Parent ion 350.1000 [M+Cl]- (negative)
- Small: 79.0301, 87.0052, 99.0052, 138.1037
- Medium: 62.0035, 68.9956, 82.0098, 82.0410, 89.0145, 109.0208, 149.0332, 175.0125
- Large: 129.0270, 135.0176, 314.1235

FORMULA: C13H16F3N5O
PRECURSOR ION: C13H16ClF3N5O-
SMILES: CCCCn1nccc1NC(=O)Cn1ccc(C(F)(F)F)n1
INSTRUMENT: Orbitrap ID-X, MSn scans merged into one pseudo-MS2
COLLISION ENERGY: stepped or merged NCE 15/20/40/60
